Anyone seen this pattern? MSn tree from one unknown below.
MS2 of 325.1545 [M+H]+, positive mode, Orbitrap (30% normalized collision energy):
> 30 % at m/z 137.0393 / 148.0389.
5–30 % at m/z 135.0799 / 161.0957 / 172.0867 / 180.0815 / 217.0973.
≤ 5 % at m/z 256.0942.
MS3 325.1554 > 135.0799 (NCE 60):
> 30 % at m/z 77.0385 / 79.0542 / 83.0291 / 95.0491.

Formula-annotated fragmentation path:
C19H21N2O3+ -(C10H10N2O2)-> C9H11O+
1. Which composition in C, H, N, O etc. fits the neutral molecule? C19H20N2O3
2. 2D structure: COc1ccccc1C1CCCN1C(=O)c1cccc(C(N)=O)c1
